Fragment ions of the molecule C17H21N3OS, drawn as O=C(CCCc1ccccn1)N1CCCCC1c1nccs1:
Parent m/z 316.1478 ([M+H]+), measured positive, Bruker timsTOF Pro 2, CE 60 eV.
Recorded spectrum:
**over 30%** 120.081
**5 to 30%** 84.081, 92.050
**up to 5%** 78.034, 86.006, 118.065, 148.076
